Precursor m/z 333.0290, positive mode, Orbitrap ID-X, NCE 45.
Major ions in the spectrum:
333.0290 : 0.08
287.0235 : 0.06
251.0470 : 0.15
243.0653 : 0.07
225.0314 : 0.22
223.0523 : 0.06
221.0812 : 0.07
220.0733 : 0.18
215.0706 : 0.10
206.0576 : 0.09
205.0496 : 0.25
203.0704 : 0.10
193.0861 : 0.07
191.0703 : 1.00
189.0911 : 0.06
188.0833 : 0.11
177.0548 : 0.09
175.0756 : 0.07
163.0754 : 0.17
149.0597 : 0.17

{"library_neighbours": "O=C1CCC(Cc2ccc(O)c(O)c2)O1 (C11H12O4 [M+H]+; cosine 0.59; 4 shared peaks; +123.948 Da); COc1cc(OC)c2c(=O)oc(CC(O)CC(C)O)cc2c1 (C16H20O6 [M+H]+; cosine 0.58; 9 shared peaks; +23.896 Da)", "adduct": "[M+H]+", "neutral_mass": "332.0218", "formula": "C14H14Cl2O5", "class": "Phenylpropanoids and polyketides > Isocoumarins and derivatives", "np_class": "Shikimates and Phenylpropanoids > Coumarins > Isocoumarins", "name": "3-(3,3-dichloro-2-hydroxypropyl)-6,8-dimethoxyisochromen-1-one", "smiles": "COc1cc(OC)c2c(=O)oc(CC(O)C(Cl)Cl)cc2c1", "reported_from": "Hamigera fusca"}
